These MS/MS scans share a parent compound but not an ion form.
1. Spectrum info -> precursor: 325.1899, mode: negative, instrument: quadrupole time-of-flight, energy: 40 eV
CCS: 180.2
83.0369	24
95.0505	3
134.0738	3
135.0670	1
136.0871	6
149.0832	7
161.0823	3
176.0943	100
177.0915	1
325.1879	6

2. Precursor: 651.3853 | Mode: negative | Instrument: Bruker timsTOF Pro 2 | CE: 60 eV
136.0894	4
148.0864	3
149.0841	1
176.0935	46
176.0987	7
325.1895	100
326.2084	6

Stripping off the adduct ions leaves 326.1972 from 325.1899 as [M-H]-; 326.1963 from 651.3853 as [2M-H]-.
FORMULA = C16H22N8
FRAGMENTS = from the [M-H]- precursor, 176.0943 C8H10N5-, 149.0832 C7H9N4-, 136.0871 C7H10N3-, 134.0738 C7H8N3-, 95.0505 C4H5N3-
SMILES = Cc1nc(C2CCCN(c3cc(C(C)C)nc4ncnn34)C2)n[nH]1
